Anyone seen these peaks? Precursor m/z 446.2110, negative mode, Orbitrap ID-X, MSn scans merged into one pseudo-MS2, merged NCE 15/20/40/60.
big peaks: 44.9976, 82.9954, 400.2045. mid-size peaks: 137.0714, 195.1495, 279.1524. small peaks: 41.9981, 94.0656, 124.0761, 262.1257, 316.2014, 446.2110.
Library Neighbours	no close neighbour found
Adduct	[M+HCOO]-
Candidate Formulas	C20H33FNO4P (-0.8 ppm), C13H31N5O9 (+1.5 ppm), C22H31N3O2S (-2.2 ppm), C16H30F3N3O5 (-2.4 ppm), C20H30F3N3S (+3.8 ppm); 39 CHNOPSFCl formulas within 5 ppm
Formula	C22H31N3O2S
Smiles	Cc1cc(C)c(C(=O)N2CCC(CC(=O)NC(c3cccs3)C(C)C)CC2)[nH]1
Name	2-[1-(3,5-DIMETHYL-1H-PYRROLE-2-CARBONYL)PIPERIDIN-4-YL]-N-[2-METHYL-1-(THIOPHEN-2-YL)PROPYL]ACETAMIDE
